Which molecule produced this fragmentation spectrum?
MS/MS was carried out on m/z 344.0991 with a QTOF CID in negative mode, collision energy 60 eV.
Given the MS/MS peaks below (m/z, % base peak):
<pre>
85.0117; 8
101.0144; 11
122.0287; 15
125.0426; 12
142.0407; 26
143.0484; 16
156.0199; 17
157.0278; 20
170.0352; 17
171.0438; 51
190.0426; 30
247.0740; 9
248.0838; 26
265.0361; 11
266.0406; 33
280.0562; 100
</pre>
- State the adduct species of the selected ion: [M-H]-
- What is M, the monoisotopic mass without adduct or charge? 345.1060
- Report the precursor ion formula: C16H15FN5OS-
- Assign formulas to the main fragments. 142.0407 C8H4N3-, 125.0426 C7H9S-
- The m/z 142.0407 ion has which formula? C8H4N3-
- Anyone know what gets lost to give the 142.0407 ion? C8H11FN2OS
- Neutral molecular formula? C16H16FN5OS
- Rings/DBs: 11
- What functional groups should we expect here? amide, benzene ring, thiophene, aryl fluoride
- Inferred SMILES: CCc1cc(C(=O)Nc2cc(-n3nnnc3C)ccc2F)sc1C
- Proposed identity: 4-ethyl-N-[2-fluoro-5-(5-methyl-1H-1,2,3,4-tetrazol-1-yl)phenyl]-5-methylthiophene-2-carboxamide
